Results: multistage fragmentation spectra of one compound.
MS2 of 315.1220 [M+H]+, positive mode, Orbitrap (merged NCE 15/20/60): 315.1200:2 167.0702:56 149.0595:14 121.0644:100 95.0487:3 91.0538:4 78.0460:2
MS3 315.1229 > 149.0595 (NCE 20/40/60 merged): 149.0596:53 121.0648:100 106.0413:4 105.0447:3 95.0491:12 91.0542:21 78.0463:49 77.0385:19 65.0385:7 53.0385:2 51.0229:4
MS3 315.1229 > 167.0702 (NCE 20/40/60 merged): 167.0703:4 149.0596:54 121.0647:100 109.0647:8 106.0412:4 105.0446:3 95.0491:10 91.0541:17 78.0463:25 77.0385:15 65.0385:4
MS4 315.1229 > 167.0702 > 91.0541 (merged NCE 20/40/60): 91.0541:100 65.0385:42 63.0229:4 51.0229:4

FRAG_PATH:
C18H19O5+ -(C9H10O3)-> C9H9O2+
C18H19O5+ -(C9H8O2)-> C9H11O3+ -(C2H4O3)-> C7H7+
Question: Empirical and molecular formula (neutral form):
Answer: C18H18O5
Question: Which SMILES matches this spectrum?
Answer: COc1ccc(CC(=O)OCC(=O)c2ccc(OC)cc2)cc1
